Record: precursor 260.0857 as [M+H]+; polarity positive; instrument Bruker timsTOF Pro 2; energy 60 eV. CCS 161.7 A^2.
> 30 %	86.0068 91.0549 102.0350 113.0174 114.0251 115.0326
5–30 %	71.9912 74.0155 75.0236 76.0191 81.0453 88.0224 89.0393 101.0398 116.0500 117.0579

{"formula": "C13H13N3OS", "rdbe": "9", "smiles": "Cn1ccnc1SCCOc1ccc(C#N)cc1"}
